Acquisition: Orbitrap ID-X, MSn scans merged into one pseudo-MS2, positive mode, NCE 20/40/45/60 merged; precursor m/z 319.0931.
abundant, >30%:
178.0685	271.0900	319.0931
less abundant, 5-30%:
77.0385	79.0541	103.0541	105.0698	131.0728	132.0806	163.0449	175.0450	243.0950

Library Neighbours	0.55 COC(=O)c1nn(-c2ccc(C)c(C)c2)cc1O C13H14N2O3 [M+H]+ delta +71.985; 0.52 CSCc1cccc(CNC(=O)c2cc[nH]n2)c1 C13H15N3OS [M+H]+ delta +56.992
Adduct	[M+H]+
Formula	C16H18N2OS2
Rdbe	9
Groups	thioether, benzene ring, pyrimidine
Smiles	CSc1nc2c(c(=O)n1-c1cc(C)cc(C)c1)SC(C)C2
